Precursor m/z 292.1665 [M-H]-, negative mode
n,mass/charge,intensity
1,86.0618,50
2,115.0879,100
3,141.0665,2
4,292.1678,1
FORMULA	C15H23N3O3
GROUPS	amide; methoxy; urea; benzene ring
SMILES	C(=O)(NCc1ccc(COC)cc1)NCC(C)(C)C(N)=O
INSTRUMENT	Bruker timsTOF Pro 2
COLLISION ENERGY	stepped 20/40/60 eV
CCS	179.1
